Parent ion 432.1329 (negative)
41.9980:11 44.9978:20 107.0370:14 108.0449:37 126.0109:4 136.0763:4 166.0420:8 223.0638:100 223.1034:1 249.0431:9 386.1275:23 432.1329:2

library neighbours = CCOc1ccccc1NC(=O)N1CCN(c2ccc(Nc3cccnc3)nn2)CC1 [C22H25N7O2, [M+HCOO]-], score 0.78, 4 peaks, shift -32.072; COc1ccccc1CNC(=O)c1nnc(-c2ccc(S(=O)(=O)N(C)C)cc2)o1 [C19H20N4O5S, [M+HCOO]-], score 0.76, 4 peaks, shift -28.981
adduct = [M+HCOO]-
formula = C20H22ClN3O3
fragments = 386.1275 C20H21ClN3O3-; 249.0431 C12H10ClN2O2-; 223.0638 C11H12ClN2O-; 136.0763 C8H10NO-; 108.0449 C6H6NO-; 41.9980 CNO-
diagnostic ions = 41.9980 = cyanate
smiles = O(CC)c1ccccc1NC(=O)NCC1CC(=O)N(c2ccc(Cl)cc2)C1
instrument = Orbitrap ID-X
collision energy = NCE 15/20/60 merged
